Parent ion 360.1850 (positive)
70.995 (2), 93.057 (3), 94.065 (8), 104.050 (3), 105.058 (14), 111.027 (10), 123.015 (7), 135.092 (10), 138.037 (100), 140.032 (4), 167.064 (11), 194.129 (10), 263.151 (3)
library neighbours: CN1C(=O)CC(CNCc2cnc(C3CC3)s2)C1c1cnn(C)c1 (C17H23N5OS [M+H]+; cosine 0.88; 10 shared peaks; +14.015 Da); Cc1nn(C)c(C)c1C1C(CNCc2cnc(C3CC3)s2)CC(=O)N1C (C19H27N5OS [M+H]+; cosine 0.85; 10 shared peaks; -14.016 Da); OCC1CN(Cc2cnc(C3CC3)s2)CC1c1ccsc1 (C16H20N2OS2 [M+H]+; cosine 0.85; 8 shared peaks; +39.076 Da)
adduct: [M+H]+
formula: C18H25N5OS
fragments: 194.129 C10H16N3O+, 167.064 C8H11N2S+, 138.037 C7H8NS+, 135.092 C8H11N2+, 105.058 C7H7N+
smiles: Cc1c(C2C(CNCc3cnc(C4CC4)s3)CC(=O)N2C)cnn1C
instrument: Bruker timsTOF Pro 2
collision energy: stepped 20/40/60 eV
ccs: 187.3
